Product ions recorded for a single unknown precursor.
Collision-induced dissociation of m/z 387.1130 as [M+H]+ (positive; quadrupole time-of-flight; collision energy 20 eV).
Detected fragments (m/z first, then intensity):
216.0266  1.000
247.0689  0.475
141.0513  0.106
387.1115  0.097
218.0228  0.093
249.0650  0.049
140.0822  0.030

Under [M+H]+, neutral M equals 387.1130 - 1.0073 = 386.1057 Da.
Elemental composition C16H20F2N4OS2 (+2.8 ppm, RDBE 8), picked from 162 formulas within 10 ppm.
Major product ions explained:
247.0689 C8H15N4OS2+, loss of C8H6F2
216.0266 C7H10N3OS2+, loss of C9H11F2N
Here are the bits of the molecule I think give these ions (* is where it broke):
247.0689 *N(C)C(=O)CSc1nnc(NCCC)s1
216.0266 *C(=O)CSc1nnc(NCCC)s1
Verdict: c1(SCC(=O)N(C)C(C)c2ccc(F)c(F)c2)nnc(NCCC)s1 (formula C16H20F2N4OS2).
